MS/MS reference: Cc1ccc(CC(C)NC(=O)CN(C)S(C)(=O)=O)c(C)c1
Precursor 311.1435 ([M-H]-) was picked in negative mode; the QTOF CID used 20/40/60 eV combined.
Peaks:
63.9639 30 [O2S-]
78.9865 100 [CH3O2S-]
119.0863 15 [C9H11-]
233.1666 42 [C14H21N2O-]
311.1423 15 [C15H23N2O3S-]
Collision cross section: 176.9
